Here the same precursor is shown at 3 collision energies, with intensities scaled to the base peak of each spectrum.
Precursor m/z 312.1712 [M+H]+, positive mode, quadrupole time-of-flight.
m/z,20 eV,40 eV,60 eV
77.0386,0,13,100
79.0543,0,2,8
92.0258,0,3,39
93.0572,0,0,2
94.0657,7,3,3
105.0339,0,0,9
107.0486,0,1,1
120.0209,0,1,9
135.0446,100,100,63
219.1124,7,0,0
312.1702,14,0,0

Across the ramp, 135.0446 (C8H7O2+) is the base peak at the low end and 77.0386 (C6H5+) at the high end.
Predicted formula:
C18H21N3O2
Best-matching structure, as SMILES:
COc1ccccc1C(=O)N1CCN(Cc2cccnc2)CC1
